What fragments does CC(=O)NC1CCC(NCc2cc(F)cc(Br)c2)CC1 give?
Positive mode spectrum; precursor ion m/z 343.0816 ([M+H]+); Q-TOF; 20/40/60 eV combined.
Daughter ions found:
79.0549 10
81.0705 33 C6H9+
98.0969 22 C6H12N+
107.0295 3 C7H4F+
108.0373 7 C7H5F+
140.1074 26 C8H14NO+
186.9555 36 C7H5BrF+
203.9821 3 C7H8BrFN+
284.0445 5 C13H16BrFN+
343.0822 100 C15H21BrFN2O+
Collision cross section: 173.2
